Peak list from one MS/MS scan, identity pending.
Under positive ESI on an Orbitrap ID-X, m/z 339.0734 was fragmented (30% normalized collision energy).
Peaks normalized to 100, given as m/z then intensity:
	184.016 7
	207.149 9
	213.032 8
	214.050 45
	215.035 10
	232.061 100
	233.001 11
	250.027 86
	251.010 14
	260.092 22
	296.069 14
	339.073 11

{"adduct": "[M+H]+", "formula": "C15H15ClN2O5", "smiles": "CC1=C(C(=O)OCC)C(c2cc3c(cc2Cl)OCO3)NC(=O)N1"}
